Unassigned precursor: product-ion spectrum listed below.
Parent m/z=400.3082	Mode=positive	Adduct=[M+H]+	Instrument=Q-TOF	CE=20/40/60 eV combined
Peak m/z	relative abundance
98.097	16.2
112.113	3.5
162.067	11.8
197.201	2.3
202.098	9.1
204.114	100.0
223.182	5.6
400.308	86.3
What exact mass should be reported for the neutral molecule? 399.2998. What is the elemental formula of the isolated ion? C23H38N5O+. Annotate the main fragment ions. 204.114 C11H14N3O+; 162.067 C8H8N3O+; 98.097 C6H12N+. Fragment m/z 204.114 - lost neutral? C12H24N2. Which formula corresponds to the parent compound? C23H37N5O. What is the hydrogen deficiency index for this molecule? 8. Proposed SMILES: O=C(NCc1ccnc(N2CCCC2)c1)N1CCC(CN2CCCCCC2)CC1.
